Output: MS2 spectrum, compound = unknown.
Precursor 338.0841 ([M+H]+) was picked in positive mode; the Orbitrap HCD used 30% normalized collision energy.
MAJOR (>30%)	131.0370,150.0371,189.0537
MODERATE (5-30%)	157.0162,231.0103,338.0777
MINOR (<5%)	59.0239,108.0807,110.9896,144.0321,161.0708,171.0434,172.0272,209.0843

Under [M+H]+, neutral M equals 338.0841 - 1.0073 = 337.0768 Da.
Taking C14H16ClN5OS from the 42 candidates at 5 ppm (+1.2 ppm error, RDBE 9).
Explained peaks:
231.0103 C7H8ClN4OS+, loss of C7H9N
189.0537 C6H10ClN4O+, loss of C8H7NS
171.0434 C6H8ClN4+, loss of C8H9NOS
157.0162 C6H6ClN2O+, loss of C8H11N3S
150.0371 C8H8NS+, loss of C6H9ClN4O
131.0370 C5H8ClN2+, loss of C9H9N3OS
108.0807 C7H10N+, loss of C7H7ClN4OS
The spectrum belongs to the C14H16ClN5OS compound N(NC(=S)Nc1ccc(C)cc1)C(=O)c1c(Cl)c(C)nn1C.
